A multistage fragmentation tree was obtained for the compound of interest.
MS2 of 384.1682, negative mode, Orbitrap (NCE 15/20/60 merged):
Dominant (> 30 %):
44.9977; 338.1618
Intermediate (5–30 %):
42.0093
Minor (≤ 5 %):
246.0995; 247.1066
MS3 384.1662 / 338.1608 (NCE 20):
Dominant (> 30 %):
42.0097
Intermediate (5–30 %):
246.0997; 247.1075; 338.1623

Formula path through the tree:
C19H22N5O4-, minus CH2O2 gives C18H20N5O2-
What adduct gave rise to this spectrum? [M+HCOO]-. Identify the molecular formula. C18H21N5O2. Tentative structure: CCOc1cc(CNc2nnnn2C)ccc1OCc1ccccc1. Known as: N-[4-(benzyloxy)-3-ethoxybenzyl]-1-methyl-1H-tetrazol-5-amine.
